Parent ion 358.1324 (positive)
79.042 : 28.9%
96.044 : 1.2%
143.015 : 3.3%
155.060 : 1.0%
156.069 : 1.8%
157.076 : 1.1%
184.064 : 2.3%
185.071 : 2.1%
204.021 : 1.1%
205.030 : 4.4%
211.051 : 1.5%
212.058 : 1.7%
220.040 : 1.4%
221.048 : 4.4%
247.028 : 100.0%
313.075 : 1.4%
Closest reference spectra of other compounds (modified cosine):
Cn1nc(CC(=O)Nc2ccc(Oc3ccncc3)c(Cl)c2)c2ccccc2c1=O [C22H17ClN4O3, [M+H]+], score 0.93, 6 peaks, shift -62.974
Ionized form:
[M+H]+
Formula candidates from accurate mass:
C11H22Cl2FN7O (+1.2 ppm), C16H23NO6S (+1.4 ppm), C19H20ClN3O2 (+2.0 ppm), C14H22F3NO4S (+8.3 ppm), C13H19N5O7 (-9.3 ppm); 72 CHNOPSFCl formulas within 10 ppm
So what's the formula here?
C19H20ClN3O2
Which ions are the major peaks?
247.028 C12H8ClN2O2+; 221.048 C11H10ClN2O+; 79.042 C5H5N+
Inferred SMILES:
NC1(C(=O)Nc2ccc(Oc3ccncc3)c(Cl)c2)CC2(CCC2)C1
MS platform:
Bruker timsTOF Pro 2
CE:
60 eV
CCS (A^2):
199.2
